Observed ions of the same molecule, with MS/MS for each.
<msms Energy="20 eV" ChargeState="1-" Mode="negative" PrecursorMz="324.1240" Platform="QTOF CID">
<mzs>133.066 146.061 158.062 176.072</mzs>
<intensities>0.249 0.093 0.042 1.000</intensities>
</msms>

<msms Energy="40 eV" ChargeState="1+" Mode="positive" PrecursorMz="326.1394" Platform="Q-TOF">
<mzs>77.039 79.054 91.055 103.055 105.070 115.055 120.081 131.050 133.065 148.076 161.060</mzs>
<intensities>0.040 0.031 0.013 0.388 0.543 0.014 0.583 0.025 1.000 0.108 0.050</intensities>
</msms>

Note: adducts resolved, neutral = 325.1313 from 324.1240 as [M-H]-, 325.1321 from 326.1394 as [M+H]+.
Question: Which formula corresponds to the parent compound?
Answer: C19H19NO4
Question: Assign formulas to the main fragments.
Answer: from the [M-H]- precursor, 176.072 C10H10NO2-, 158.062 C10H8NO-, 146.061 C9H8NO-, 133.066 C9H9O-
Question: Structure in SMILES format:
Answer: O=C(NCC(C(=O)O)c1ccccc1)C1COc2ccccc2C1
